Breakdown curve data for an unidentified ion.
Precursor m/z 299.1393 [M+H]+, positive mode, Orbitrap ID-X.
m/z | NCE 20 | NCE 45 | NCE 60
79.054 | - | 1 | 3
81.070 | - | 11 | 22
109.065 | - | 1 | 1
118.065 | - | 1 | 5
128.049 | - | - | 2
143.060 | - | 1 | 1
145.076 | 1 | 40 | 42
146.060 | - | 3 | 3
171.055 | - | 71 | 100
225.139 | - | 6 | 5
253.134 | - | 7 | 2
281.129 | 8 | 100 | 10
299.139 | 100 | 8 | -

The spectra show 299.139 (C17H19N2O3+) as the strongest signal at low energy, with 171.055 (C10H7N2O+) taking its place at high energy.
Fragment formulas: 281.129 C17H17N2O2+, 171.055 C10H7N2O+, 145.076 C9H9N2+, 81.070 C6H9+. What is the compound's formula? C17H18N2O3. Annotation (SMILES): O=C(O)C1CCCCC1C(=O)Nc1cnc2ccccc2c1.
